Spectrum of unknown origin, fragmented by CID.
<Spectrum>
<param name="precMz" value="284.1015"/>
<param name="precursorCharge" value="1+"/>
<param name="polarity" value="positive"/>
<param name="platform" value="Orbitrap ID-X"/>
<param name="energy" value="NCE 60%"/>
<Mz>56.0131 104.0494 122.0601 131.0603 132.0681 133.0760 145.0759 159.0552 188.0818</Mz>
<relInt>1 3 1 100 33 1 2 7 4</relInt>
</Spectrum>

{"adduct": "[M+H]+", "neutral_mass": "283.0932", "precursor_ion": "C13H13F3N3O+", "fragments": "188.0818 C10H10N3O+, 159.0552 C9H7N2O+, 132.0681 C8H8N2+, 131.0603 C8H7N2+", "formula": "C13H12F3N3O", "smiles": "O=C(Cc1c[nH]c2ncccc12)N1CC(C(F)(F)F)C1"}
